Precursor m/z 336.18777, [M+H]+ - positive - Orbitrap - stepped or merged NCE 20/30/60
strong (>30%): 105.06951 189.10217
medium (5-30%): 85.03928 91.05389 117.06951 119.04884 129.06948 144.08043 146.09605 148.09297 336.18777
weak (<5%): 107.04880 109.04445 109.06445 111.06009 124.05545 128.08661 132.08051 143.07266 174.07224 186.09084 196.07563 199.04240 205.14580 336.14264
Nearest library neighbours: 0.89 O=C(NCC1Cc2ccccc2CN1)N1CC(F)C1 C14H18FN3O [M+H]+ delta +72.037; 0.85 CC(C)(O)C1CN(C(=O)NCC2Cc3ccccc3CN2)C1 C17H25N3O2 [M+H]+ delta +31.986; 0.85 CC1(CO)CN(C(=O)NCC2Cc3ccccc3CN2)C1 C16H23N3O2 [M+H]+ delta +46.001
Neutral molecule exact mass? 335.1809
Determine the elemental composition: C18H23F2N3O
State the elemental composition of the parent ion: C18H24F2N3O+
Key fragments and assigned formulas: 189.10217 C11H13N2O+, 148.09297 C7H12F2N+, 146.09605 C10H12N+, 144.08043 C10H10N+, 117.06951 C9H9+, 105.06951 C8H9+, 91.05389 C7H7+, 85.03928 C3H5N2O+
The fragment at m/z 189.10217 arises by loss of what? C7H11F2N
Are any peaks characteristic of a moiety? 91.05389 = benzyl/tropylium
Functional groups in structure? secondary amine; urea; benzene ring; piperidine
Can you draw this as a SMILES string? O=C(NCC1Cc2ccccc2CN1)N1CCC2(CC1)CC2(F)F
